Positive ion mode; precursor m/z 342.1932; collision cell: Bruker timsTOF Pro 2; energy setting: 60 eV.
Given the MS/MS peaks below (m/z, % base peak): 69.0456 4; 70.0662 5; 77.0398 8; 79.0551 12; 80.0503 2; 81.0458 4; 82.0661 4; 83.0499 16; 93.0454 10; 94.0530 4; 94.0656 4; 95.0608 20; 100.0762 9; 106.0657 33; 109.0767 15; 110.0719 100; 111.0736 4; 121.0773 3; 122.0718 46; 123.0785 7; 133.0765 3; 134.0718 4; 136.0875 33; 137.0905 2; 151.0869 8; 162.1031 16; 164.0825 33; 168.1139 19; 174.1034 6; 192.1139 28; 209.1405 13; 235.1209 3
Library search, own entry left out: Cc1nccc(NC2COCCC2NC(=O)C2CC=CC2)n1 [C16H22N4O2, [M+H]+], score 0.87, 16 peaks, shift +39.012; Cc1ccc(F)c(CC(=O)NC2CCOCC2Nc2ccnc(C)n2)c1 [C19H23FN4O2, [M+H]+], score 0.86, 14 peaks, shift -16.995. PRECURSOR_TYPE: [M+H]+. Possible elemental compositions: C18H23N5O2 (+2.2 ppm), C17H27NO6 (+6.1 ppm), C14H29ClFN3O3 (-6.5 ppm); 32 CHNOPSFCl formulas within 10 ppm. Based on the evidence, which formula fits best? C18H23N5O2. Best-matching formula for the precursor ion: C18H24N5O2+. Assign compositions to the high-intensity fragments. 192.1139 C10H14N3O+, 168.1139 C8H14N3O+, 164.0825 C8H10N3O+, 136.0875 C7H10N3+, 122.0718 C6H8N3+, 110.0719 C5H8N3+, 106.0657 C7H8N+, 95.0608 C5H7N2+. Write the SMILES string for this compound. Cc1nccc(NC2COCCC2NC(=O)c2[nH]ccc2C2CC2)n1.
